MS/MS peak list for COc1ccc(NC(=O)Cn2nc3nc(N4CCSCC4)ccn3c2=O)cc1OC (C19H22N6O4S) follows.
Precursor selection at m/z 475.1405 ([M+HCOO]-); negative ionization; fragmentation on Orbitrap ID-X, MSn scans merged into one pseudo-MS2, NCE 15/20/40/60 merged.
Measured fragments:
41.0142 10
41.9982 8 CNO-
44.9976 23
67.0299 4
92.0251 29
93.0454 7
134.0719 3
135.0671 100 C6H7N4-
137.0477 4
149.0112 3
174.0540 5
195.0699 6
234.0634 3
326.1243 4
369.1302 6 C17H17N6O4-
429.1329 13
